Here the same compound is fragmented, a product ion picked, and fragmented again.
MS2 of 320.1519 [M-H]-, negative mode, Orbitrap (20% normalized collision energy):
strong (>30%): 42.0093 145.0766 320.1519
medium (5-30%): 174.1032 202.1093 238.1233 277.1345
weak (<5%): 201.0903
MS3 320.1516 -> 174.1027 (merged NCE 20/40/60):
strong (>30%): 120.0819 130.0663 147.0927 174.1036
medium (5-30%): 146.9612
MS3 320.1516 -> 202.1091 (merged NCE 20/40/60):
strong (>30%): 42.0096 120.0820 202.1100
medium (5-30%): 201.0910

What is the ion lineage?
C18H18N5O- -(C8H6O)-> C10H12N5-
Formula	C18H19N5O
Smiles	Cc1ccc(-n2nnnc2CNC(=O)Cc2ccccc2)cc1C
